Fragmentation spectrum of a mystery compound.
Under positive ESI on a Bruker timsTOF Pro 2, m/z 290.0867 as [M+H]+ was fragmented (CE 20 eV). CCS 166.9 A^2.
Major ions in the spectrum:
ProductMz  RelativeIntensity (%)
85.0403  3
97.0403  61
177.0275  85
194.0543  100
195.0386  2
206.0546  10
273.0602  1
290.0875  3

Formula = C10H10F3N5O2
Smiles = O=C(NCc1c[nH]c(=O)[nH]1)c1ccn(CC(F)(F)F)n1
